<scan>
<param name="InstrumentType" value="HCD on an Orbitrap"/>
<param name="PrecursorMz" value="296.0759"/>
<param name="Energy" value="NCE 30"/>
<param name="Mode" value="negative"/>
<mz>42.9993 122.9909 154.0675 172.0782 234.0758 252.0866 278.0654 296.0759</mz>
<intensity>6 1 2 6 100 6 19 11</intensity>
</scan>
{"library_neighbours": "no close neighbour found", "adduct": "[M-H]-", "formula": "C12H16BNO5S", "precursor_ion": "C12H15BNO5S-", "fragments": "278.0654 C12H13BNO4S-, 252.0866 C11H15BNO3S-, 234.0758 C11H13BNO2S-, 172.0782 C6H11BNO4-, 42.9993 BO2-", "groups": "carboxylic acid, amide, thiophene", "name": "Vaborbactam", "smiles": "c1ccsc1CC(=O)NC1CCC(CC(=O)O)OB1O"}
